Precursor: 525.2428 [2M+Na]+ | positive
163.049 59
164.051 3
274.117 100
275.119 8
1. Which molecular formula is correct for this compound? C12H17N3O3
2. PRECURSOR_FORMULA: C24H34N6NaO6+
3. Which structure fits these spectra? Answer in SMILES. C(=O)(Cn1nccc1C)N1CCCC1(C)C(=O)O
4. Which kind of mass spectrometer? Bruker timsTOF Pro 2
5. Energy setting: 40 eV
6. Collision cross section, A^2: 214.4
